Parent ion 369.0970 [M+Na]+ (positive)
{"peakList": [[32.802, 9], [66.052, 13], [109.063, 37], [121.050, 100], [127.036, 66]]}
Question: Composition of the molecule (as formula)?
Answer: C18H19ClN2O3
Question: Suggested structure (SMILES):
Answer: CC1COC(c2cccc(Cl)c2)CN1C(=O)c1ccn(C)c(=O)c1
Question: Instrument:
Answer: Bruker timsTOF Pro 2
Question: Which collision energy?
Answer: 60 eV
Question: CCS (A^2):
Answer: 183.3
